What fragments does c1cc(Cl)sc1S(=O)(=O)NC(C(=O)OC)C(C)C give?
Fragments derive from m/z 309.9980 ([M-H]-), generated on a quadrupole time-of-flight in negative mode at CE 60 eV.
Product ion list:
m/e: 79.9730, 80.9814, 114.9409, 116.9570
I: 45, 100, 4, 85
ann: C4S-, C4HS-, C4ClS-, C4H2ClS-
CCS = 161.3
